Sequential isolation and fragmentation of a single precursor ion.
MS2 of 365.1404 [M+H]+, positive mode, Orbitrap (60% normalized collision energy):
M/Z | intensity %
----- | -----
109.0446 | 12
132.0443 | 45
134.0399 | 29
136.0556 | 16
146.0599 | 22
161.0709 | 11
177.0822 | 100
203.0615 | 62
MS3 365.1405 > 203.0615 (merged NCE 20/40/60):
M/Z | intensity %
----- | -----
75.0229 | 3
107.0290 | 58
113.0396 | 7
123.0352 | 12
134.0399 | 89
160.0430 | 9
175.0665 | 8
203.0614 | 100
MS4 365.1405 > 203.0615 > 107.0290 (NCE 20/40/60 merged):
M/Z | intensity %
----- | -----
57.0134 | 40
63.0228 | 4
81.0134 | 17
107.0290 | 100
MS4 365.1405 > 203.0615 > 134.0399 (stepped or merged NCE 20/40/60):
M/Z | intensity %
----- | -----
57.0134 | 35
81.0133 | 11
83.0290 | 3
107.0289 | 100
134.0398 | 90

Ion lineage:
C20H18FN4O2+ -(C9H10N2O)-> C11H8FN2O+
Question: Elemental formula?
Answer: C20H17FN4O2
Question: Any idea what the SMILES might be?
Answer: Cn1nc(-c2ccc(F)cc2)cc1C(=O)Nc1ccc2c(c1)C(=O)NCC2
